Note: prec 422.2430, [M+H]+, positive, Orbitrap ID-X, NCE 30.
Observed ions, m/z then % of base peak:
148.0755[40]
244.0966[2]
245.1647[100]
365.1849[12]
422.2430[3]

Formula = C25H31N3O3
Fragments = 365.1849 C22H25N2O3+; 245.1647 C15H21N2O+; 148.0755 C9H10NO+
Groups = amide, aniline nitrogen, benzene ring, piperidine
Name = N-CYCLOPROPYL-4-({1-[4-(DIMETHYLAMINO)BENZOYL]PIPERIDIN-3-YL}METHOXY)BENZAMIDE
Smiles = CN(C)c1ccc(C(=O)N2CCCC(COc3ccc(C(=O)NC4CC4)cc3)C2)cc1
